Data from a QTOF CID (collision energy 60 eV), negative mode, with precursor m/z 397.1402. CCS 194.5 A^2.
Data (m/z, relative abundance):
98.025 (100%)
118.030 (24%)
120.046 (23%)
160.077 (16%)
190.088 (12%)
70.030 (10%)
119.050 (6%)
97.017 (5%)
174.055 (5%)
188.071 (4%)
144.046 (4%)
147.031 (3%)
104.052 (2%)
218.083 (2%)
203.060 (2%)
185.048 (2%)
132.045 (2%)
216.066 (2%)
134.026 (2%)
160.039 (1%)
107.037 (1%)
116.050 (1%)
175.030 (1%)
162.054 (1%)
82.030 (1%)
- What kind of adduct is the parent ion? [M-H]-
- Neutral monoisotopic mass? 398.1478
- Assign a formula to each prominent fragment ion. 190.088 C11H12NO2-; 160.077 C10H10NO-; 120.046 C7H6NO-; 118.030 C7H4NO-; 98.025 C4H4NO2-
- Assignment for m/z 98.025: C4H4NO2-
- What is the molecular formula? C21H22N2O6
- Propose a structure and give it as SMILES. COc1ccc(N2CC(C(=O)NCc3ccc(OC)c(C(=O)O)c3)CC2=O)cc1
